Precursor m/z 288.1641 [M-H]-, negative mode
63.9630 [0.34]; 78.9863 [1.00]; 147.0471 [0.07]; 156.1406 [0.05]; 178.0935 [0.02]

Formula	C14H27NO3S
Fragments	156.1406 C9H18NO-; 147.0471 C6H11O2S-; 78.9863 CH3O2S-; 63.9630 O2S-
Rdbe	2
Groups	amide; sulfone
Smiles	C1CCC(S(=O)(=O)CC(=O)NC(CC)(CC)CC)C1
Name	2-(cyclopentanesulfonyl)-N-(3-ethylpentan-3-yl)acetamide
Instrument	Bruker timsTOF Pro 2
Collision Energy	40 eV
Ccs	169.4
